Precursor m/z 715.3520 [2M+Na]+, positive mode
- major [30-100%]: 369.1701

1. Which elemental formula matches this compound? C18H23FN4O2
2. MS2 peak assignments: 369.1701 C18H23FN4NaO2+
3. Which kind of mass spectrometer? Bruker timsTOF Pro 2
4. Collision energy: 40 eV
5. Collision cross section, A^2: 250.7
